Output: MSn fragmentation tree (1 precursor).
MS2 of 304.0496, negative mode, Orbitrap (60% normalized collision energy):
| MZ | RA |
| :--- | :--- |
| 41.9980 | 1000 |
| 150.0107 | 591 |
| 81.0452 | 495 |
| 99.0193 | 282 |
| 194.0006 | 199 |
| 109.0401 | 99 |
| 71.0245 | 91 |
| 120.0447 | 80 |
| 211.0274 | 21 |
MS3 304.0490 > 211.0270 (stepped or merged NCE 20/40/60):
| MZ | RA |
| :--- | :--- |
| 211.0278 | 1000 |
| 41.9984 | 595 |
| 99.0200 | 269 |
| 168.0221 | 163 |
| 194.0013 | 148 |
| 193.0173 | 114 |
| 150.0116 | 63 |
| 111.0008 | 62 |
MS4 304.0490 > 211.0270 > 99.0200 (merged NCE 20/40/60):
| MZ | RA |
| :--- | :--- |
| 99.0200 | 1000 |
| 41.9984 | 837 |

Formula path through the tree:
C14H11ClN3O3- -(C5H3NO)-> C9H8ClN2O2- -(C6H5Cl)-> C3H3N2O2-
1. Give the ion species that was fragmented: [M-H]-
2. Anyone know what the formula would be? C14H12ClN3O3
3. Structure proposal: O=C(CNC(=O)c1ccc(Cl)cc1)NN=Cc1ccoc1
